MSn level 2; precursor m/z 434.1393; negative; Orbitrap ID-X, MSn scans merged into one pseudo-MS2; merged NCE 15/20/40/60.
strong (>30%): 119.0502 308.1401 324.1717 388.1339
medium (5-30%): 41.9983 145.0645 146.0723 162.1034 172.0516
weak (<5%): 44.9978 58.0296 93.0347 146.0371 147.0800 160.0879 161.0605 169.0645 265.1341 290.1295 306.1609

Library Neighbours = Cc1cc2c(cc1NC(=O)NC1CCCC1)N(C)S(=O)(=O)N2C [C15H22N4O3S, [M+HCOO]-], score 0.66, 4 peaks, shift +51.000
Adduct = [M+HCOO]-
Formula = C19H23N3O4S
Fragments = 324.1717 C19H22N3O2-; 308.1401 C18H18N3O2-; 119.0502 C8H7O-
Smiles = COc1ccc(CCC(=O)Nc2cc3c(cc2C)N(C)S(=O)(=O)N3C)cc1
